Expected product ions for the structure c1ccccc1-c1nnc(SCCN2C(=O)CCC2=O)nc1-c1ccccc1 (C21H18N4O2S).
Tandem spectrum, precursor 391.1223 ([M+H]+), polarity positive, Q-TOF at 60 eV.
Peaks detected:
126.056=100 [C6H8NO2+] 98.060=50 [C5H8NO+] 104.050=10 105.057=2
Ion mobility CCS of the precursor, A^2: 195.2
